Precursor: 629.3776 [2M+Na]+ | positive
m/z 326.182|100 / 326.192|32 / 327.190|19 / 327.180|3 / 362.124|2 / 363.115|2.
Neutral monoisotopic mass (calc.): 303.1947. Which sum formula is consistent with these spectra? C17H25N3O2. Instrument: Bruker timsTOF Pro 2. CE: 40 eV. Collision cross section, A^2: 264.2.
